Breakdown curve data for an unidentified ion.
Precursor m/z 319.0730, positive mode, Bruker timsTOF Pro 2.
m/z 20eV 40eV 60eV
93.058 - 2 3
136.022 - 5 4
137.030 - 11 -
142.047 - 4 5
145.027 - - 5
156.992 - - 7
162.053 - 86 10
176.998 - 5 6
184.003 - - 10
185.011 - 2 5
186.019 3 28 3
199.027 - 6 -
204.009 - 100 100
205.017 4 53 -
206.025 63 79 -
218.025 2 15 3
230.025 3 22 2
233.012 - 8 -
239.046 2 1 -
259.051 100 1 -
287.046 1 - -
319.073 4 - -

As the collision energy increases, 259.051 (C11H10F3N2S+) gives way to 204.009 (C8H5F3NS+) as the dominant ion.
What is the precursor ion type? [M+H]+. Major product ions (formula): 259.051 C11H10F3N2S+; 230.025 C10H7F3NS+; 218.025 C9H7F3NS+; 206.025 C8H7F3NS+; 205.017 C8H6F3NS+; 204.009 C8H5F3NS+; 186.019 C8H6F2NS+; 162.053 C7H7F3N+. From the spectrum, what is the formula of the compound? C13H13F3N2O2S. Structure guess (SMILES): COCC(=O)Nc1cc(C(F)(F)F)ccc1SCCC#N. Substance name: N-{2-[(2-cyanoethyl)sulfanyl]-5-(trifluoromethyl)phenyl}-2-methoxyacetamide.
